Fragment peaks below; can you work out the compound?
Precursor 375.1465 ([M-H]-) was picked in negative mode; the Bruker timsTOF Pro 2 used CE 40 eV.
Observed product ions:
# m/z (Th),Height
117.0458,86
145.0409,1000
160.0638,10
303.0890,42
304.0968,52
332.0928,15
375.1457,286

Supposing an [M-H]- ion, M works out to 375.1465 + 1.0073 = 376.1538 Da.
Note: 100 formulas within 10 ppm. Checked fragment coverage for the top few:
C21H20N4O3 +0.6 ppm, 100%
C14H20N10OS -1.2 ppm, 100%
C11H18F2N10O3 +1.7 ppm, 100%
C13H24N6O5S +2.4 ppm, 100%
Tie-break: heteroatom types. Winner C21H20N4O3 (+0.6 ppm, RDBE 14); runner-up C14H20N10OS needs more element kinds.
The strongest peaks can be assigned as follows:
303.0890 C17H11N4O2-, loss of C4H8O
145.0409 C8H5N2O-, loss of C13H14N2O2
117.0458 C7H5N2-, loss of C14H14N2O3
The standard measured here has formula C21H20N4O3 and structure CCCN1C(=O)CCc2cc(NC(=O)c3n[nH]c4ccccc4c3=O)ccc21.
